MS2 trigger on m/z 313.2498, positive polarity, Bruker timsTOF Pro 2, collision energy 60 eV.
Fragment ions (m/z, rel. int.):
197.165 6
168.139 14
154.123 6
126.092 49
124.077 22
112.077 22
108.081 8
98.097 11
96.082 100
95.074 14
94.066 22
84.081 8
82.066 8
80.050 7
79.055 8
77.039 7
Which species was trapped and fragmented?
[M+H]+
Precursor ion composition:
C17H33N2O3+
Deduce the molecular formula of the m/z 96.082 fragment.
C6H10N+
Best-fit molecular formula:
C17H32N2O3
Assigned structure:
CC(C)N(C)C(=O)C1CCN(CC(O)C2(O)CCCC2)CC1
Molecule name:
1-[2-hydroxy-2-(1-hydroxycyclopentyl)ethyl]-N-methyl-N-(propan-2-yl)piperidine-4-carboxamide
